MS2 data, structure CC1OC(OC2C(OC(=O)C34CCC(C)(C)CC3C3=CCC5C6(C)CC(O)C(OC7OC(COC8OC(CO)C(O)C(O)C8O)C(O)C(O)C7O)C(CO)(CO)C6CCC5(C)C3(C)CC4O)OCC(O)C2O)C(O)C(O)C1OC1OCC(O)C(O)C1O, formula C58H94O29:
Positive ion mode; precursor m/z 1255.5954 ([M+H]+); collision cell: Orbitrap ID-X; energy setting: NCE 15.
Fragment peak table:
Large (>30%): 279.110 [C11H19O8+] 485.329 503.340 521.350 667.408
Medium (5-30%): 111.044 243.087 [C11H15O6+] 273.098 [C12H17O7+] 295.104 [C11H19O9+] 309.121 [C12H21O9+] 467.315 653.392 683.403 799.450 [C41H67O15+]
